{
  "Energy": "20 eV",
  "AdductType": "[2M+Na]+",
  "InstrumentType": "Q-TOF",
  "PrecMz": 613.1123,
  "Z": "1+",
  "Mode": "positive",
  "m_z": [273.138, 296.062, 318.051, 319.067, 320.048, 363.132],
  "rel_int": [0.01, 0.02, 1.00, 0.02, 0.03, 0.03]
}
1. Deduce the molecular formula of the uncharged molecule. C14H14ClNO4
